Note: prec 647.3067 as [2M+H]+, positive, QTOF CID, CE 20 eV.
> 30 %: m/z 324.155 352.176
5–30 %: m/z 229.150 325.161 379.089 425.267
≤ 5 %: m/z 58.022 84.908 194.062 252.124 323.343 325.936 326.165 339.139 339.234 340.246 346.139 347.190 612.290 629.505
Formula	C16H17N7O
Precursor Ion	C32H35N14O2+
Fragments	324.155 C16H18N7O+
Smiles	C1CCCn2c1nnc2NC(=O)c1ccc(-c2ncn(C)n2)cc1
